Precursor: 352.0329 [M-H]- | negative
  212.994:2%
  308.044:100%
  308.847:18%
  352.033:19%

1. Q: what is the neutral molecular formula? C10H10F3N5O4S
2. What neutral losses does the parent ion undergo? CO2 (carbon dioxide) to 308.044
3. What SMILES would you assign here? Cn1nc(C(F)(F)F)cc1S(=O)(=O)Nc1cnn(C)c1C(=O)O
4. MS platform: Bruker timsTOF Pro 2
5. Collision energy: 20 eV
6. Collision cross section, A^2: 174.0
